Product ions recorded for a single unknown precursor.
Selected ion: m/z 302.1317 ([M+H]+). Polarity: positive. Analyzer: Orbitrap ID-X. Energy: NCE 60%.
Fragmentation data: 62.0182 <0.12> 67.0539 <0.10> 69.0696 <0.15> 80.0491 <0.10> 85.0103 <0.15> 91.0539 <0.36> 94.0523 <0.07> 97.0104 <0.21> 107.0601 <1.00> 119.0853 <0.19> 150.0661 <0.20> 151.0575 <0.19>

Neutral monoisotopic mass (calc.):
301.1249
Proposed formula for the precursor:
C16H20N3OS+
State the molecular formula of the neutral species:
C16H19N3OS
Q: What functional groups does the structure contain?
amide; thiophene; pyrimidine
Proposed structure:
O=C(NCCc1cncnc1)C1(c2cccs2)CCCC1
